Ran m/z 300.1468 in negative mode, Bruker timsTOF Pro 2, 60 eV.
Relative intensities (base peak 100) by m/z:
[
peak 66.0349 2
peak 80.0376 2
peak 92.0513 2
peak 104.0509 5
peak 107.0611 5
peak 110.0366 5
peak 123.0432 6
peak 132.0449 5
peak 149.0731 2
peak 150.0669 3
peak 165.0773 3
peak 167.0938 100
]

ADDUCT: [M-H]-
NEUTRAL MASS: 301.1539
PRECURSOR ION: C15H18N5O2-
FRAGMENTS: 167.0938 C7H11N4O-, 165.0773 C7H9N4O-, 150.0669 C7H8N3O-, 132.0449 C8H6NO-, 110.0366 C4H4N3O-, 104.0509 C7H6N-
FORMULA: C15H19N5O2
RDBE: 9
GROUPS: amide; pyridine; piperidine
SMILES: n1ccccc1CCC(=O)N1CCC(c2nc(=O)[nH][nH]2)CC1
